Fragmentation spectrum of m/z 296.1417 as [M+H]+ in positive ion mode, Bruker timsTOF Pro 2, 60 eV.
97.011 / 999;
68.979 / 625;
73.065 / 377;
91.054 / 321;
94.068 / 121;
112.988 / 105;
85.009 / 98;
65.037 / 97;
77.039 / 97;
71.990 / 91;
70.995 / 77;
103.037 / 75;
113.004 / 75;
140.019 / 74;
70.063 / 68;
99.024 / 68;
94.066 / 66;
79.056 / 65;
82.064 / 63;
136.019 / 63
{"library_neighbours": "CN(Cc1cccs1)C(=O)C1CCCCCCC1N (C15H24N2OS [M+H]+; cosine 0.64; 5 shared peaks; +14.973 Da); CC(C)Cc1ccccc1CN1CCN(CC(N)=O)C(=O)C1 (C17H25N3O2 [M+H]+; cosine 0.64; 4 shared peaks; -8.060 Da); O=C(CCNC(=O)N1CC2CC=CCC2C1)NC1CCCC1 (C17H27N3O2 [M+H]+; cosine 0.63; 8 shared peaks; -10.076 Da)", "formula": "C14H21N3O2S", "name": "4-(4-cyclopropyl-1,2,3-thiadiazole-5-carbonyl)-2,6-diethylmorpholine", "smiles": "CCC1CN(C(=O)c2snnc2C2CC2)CC(CC)O1"}
